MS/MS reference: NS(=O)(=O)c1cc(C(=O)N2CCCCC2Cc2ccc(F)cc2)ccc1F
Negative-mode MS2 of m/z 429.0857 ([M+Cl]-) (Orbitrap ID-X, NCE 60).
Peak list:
61.9701(25) NOS- | 77.9650(100) NO2S- | 79.9807(38) H2NO2S- | 90.0344(37) C6H4N- | 111.0247(15) | 174.0025(33) | 263.0490(46) C12H11N2O3S- | 373.1022(32) C19H18FN2O3S-
